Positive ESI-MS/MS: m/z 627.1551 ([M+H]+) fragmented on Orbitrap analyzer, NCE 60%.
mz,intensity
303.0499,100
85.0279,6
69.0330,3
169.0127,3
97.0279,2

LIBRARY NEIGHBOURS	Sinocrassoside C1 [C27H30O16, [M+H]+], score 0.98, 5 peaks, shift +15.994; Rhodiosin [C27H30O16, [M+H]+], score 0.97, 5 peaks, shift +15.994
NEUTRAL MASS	626.1483
CANDIDATE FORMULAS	C18H31F4N8O6PS2 (-0.6 ppm), C27H30O17 (-0.8 ppm), C17H36FO21P (+1.2 ppm), C28H25F3N8O2S2 (-2.5 ppm); 568 CHNOPSFCl formulas within 5 ppm
FORMULA	C27H30O17
CLASS	Phenylpropanoids and polyketides / Flavonoids
SMILES	O=c1c(OC2OC(CO)C(O)C(O)C2O)c(-c2ccc(O)cc2)oc2c(OC3OC(CO)C(O)C(O)C3O)c(O)cc(O)c12
NAME	Linocinamarin
REPORTED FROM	Rhodiola rosea
